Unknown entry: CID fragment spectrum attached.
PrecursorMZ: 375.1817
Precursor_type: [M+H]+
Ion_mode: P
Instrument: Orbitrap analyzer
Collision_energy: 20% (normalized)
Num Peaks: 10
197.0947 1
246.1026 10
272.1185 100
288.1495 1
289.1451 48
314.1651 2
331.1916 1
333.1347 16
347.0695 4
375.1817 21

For [M+H]+ the neutral molecule weighs 375.1817 - 1.0073 = 374.1744.
5 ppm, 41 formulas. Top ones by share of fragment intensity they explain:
C13H24FN8O2P +0.1 ppm, 98%
C22H22N4O2 +0.4 ppm, 98%
C15H27F4N2O2P -0.5 ppm, 98%
C14H23F5N4O2 +0.8 ppm, 98%
C12H20F2N10O2 +1.5 ppm, 98%
Rather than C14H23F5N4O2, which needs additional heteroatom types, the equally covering C22H22N4O2 is selected (+0.4 ppm, RDBE 14).
Assign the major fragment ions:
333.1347 C19H17N4O2+, loss of propene (C3H6)
289.1451 C18H17N4+, loss of C4H6O2
272.1185 C18H14N3+, loss of C4H9NO2
246.1026 C16H12N3+, loss of C6H11NO2
Substructures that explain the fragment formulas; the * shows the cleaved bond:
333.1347 *OC(=O)NC1Cc2c(n(Cc3ccccn3)c3ccc(C#N)cc23)C1
289.1451 *NC1Cc2c(n(Cc3ccccn3)c3ccc(C#N)cc23)C1
272.1185 *C1Cc2c(n(Cc3ccccn3)c3ccc(C#N)cc23)C1
Any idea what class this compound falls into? Organoheterocyclic compounds > Indoles and derivatives > N-alkylindoles
Note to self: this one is CC(C)OC(=O)NC1Cc2c(n(Cc3ccccn3)c3ccc(C#N)cc23)C1, C22H22N4O2.
